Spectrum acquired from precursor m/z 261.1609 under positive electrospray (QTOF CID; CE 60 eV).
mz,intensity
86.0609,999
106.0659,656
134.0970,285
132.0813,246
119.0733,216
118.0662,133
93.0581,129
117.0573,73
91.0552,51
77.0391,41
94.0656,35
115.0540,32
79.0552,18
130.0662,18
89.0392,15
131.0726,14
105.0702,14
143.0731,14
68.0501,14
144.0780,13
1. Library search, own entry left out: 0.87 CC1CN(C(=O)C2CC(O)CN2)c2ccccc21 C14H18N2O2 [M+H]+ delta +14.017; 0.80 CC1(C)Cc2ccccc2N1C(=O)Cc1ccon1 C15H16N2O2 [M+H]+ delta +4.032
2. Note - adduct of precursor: [M+H]+
3. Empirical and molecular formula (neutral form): C15H20N2O2
4. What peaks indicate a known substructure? 91.0552 = benzyl/tropylium, 77.0391 = phenyl
5. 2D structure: CC1Cc2ccccc2N1C(=O)CC1COCCN1
